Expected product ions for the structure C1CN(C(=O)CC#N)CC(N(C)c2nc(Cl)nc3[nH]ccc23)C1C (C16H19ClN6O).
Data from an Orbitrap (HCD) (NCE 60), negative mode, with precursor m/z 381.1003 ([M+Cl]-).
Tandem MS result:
65.9978[81],116.0244[23],180.0193[83],
278.1157[100]
